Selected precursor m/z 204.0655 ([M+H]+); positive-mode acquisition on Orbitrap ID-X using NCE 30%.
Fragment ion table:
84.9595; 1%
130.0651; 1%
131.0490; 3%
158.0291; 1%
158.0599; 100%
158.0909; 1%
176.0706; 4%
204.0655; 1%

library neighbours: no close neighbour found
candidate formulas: C11H9NO3 (-0.1 ppm), C9H11F2NS (+1.0 ppm), C6H10ClN5O (+4.1 ppm), C6H12F3NOS (-4.7 ppm); 5 CHNOPSFCl formulas within 5 ppm
formula: C11H9NO3
fragments: 176.0706 C10H10NO2+, 158.0599 C10H8NO+
smiles: O=C(O)Cc1cc2ccccc2c(=O)[nH]1
name: 2-(1-oxo-1,2-dihydroisoquinolin-3-yl)acetic acid
